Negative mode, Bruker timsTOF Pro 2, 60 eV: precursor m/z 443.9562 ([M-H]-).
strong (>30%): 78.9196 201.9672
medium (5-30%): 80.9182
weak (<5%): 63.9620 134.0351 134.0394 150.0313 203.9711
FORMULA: C16H13BrFNO6S
FRAGMENTS: 201.9672 C7H6BrFN-, 150.0313 C8H6O3-, 78.9196 Br-
DIAGNOSTIC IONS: 78.9196 = bromide
GROUPS: carboxylic acid; aniline nitrogen; sulfonamide; benzene ring; aryl fluoride; aryl bromide
SMILES: CN(c1ccc(Br)cc1F)S(=O)(=O)c1cc2c(c(C(=O)O)c1)OCCO2
